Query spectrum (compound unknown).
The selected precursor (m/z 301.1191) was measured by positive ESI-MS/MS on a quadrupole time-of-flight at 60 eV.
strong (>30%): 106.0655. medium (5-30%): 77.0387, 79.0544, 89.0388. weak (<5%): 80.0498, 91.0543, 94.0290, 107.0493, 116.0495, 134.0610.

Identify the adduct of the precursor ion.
[M+H]+
What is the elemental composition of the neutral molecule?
C16H16N2O4
Connectivity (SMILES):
C(=O)(OCc1ccc(C(N)=O)cc1)c1cccnc1OCC
Compound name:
(4-carbamoylphenyl)methyl 2-ethoxypyridine-3-carboxylate
